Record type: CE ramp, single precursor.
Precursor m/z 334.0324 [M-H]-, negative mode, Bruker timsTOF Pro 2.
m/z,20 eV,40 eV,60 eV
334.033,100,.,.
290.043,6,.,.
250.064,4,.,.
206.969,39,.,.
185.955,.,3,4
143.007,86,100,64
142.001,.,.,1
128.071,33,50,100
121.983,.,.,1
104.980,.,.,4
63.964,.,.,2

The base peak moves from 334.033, C13H14ClFNO4S-, at the lowest energy to 128.071, C6H10NO2-, at the highest.
Question: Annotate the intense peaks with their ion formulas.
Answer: 206.969 C7H5ClFO2S-, 143.007 C7H5ClF-, 128.071 C6H10NO2-
Question: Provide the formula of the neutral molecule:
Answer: C13H15ClFNO4S
Question: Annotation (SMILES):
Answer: O=C(O)C1CCCCN1S(=O)(=O)Cc1c(F)cccc1Cl
